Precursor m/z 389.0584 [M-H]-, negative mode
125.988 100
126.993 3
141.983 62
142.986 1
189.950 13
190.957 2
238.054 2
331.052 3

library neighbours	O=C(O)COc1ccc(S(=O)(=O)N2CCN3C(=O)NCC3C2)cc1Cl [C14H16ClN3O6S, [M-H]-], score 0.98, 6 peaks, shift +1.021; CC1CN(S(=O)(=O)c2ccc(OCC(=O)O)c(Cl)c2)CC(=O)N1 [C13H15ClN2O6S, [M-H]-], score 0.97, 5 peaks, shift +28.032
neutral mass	390.0652
candidate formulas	C22H15FN2S2 (-1.0 ppm), C15H19ClN2O6S (+1.1 ppm), C18H12F2N2O6 (-1.7 ppm), C10H20Cl2F4N4OS (-3.7 ppm), C10H12F5N6O3P (+7.2 ppm); 217 CHNOPSFCl formulas within 10 ppm
formula	C15H19ClN2O6S
fragments	189.950 C6H3ClO3S-
groups	carboxylic acid; amide; sulfonamide; benzene ring; piperidine; aryl chloride
smiles	CNC(=O)C1CCCN(S(=O)(=O)c2ccc(OCC(=O)O)c(Cl)c2)C1
instrument	Bruker timsTOF Pro 2
collision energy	60 eV
ccs	176.9
